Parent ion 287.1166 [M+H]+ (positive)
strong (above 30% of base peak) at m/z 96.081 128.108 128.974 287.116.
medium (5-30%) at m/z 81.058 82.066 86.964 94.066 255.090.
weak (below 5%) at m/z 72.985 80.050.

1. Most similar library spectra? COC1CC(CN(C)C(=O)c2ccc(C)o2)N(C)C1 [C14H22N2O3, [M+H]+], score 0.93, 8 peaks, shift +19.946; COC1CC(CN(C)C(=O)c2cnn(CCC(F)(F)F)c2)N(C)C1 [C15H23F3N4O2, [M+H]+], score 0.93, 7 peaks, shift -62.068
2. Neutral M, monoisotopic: 286.1084
3. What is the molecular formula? C13H19ClN2O3
4. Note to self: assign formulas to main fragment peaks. 128.974 C5H2ClO2+, 128.108 C7H14NO+, 96.081 C6H10N+
5. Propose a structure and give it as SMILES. c1coc(Cl)c1C(=O)N(C)CC1CC(OC)CN1C
6. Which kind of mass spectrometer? Bruker timsTOF Pro 2
7. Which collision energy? stepped 20/40/60 eV
8. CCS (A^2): 159.1
